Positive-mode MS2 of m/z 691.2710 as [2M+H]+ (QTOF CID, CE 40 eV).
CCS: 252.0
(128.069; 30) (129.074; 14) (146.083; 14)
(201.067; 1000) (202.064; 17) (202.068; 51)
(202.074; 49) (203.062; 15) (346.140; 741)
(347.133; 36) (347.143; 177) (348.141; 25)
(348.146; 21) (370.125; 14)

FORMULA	C17H19N3O5
SMILES	COc1ccc(-c2n[nH]cc2C(=O)N2CCOC(CC(=O)O)C2)cc1
NAME	2-{4-[3-(4-methoxyphenyl)-1H-pyrazole-4-carbonyl]morpholin-2-yl}acetic acid
